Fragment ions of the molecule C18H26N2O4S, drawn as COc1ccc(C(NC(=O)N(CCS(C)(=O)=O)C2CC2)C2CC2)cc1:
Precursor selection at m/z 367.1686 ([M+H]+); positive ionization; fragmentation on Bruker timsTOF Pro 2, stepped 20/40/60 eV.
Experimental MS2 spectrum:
m/z: 259.112,190.054,164.075,162.059,161.097,146.073,133.065,131.086,131.050,130.078,129.070,128.063,121.065,119.050,107.050,105.070,91.055
Abundance: 4,3,8,3,100,13,3,2,5,2,6,3,13,4,4,3,12
assignment: C11H19N2O3S+,C7H12NO3S+,C6H14NO2S+,C6H12NO2S+,C11H13O+,C10H10O+,C9H9O+,C10H11+,C9H7O+,C10H10+,C10H9+,C10H8+,C8H9O+,C8H7O+,C7H7O+,C8H9+,C7H7+
